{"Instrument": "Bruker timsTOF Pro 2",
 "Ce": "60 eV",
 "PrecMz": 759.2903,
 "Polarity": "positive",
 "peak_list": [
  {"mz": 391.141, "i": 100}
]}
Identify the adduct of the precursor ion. [2M+Na]+
What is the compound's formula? C16H24N4O4S
